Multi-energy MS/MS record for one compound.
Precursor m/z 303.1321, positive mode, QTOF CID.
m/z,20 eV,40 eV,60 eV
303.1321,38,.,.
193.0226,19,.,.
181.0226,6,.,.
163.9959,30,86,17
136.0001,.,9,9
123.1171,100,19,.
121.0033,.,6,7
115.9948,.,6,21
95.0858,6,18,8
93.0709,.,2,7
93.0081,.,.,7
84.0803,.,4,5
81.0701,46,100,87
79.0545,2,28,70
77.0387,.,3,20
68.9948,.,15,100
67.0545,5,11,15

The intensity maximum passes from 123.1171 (C9H15+) at low energy to 68.9948 (CF3+) at high energy.
Determine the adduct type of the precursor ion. [M+H]+
Major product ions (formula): 193.0226 C6H4F3N2O2+, 163.9959 C5HF3NO2+, 123.1171 C9H15+, 115.9948 C4F2NO+, 95.0858 C7H11+, 81.0701 C6H9+, 79.0545 C6H7+, 77.0387 C6H5+
Give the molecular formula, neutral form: C14H17F3N2O2
Resolved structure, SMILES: CC(C)C1N(C(=O)c2conc2C(F)(F)F)CC12CCC2
